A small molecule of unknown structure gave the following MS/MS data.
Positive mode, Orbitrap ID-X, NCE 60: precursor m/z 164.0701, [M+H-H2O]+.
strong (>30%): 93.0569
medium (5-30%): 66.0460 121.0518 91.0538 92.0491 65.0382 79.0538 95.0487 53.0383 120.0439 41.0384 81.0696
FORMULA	C9H11NO3
SMILES	CC(C)c1ccc(C(=O)O)c(=O)[nH]1
